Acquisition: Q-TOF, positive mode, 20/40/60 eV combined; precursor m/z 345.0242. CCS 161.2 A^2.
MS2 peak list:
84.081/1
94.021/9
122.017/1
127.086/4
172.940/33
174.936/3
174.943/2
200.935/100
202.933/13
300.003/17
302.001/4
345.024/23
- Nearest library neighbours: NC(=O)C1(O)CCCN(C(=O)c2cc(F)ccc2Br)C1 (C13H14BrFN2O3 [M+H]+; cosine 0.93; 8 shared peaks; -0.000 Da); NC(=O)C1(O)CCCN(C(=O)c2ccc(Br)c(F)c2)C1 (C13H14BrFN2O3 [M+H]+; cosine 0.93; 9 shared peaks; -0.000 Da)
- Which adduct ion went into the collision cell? [M+H]+
- Neutral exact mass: 344.0172
- Which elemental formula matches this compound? C13H14BrFN2O3
- Loss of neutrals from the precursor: CH3NO (formamide (or NH3 + CO)) to 300.003
- What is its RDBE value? 7
- 2D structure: NC(=O)C1(O)CCCN(C(=O)c2ccc(F)cc2Br)C1
- What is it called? 1-(2-bromo-4-fluorobenzoyl)-3-hydroxypiperidine-3-carboxamide
